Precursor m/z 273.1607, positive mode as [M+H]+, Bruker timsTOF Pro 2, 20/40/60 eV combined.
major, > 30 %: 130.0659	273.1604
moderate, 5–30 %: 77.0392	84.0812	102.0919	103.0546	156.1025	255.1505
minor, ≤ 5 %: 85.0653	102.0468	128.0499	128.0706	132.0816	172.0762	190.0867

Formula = C16H20N2O2
Smiles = O=C(CCn1ccc2ccccc21)N1CCCC1CO
